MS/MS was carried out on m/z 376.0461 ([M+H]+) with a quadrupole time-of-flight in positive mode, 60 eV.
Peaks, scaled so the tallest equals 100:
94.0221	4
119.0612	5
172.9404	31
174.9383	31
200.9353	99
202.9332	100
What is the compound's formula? C17H15BrFN3O
Identify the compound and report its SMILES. O=C(NCCCn1cnc2ccccc21)c1cc(F)ccc1Br
